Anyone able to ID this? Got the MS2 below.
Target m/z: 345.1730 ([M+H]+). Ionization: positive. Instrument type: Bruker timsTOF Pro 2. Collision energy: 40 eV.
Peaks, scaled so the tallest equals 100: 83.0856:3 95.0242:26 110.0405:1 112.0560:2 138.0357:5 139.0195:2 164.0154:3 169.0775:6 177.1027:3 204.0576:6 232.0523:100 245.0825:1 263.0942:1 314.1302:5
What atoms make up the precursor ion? C18H22FN4O2+. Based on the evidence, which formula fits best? C18H21FN4O2. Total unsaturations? 10. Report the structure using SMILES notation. CNC(=O)c1cc(NC(=O)c2cnn(C3CCCCC3)c2)ccc1F.
